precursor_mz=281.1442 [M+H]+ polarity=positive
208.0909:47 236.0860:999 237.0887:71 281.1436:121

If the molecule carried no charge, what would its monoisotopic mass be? 280.1358
Formulas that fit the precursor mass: C10H18F6N2 (-1.8 ppm), C13H26ClO2P (+3.7 ppm), C13H20N4OS (+4.1 ppm), C15H18F2N2O (-6.4 ppm); 19 CHNOPSFCl formulas within 10 ppm
Formula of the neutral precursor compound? C13H20N4OS
Structure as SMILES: CCNC(=O)C(C)Sc1nnc(C2CC2)n1C1CC1
Which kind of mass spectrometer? Bruker timsTOF Pro 2
CE: 20 eV
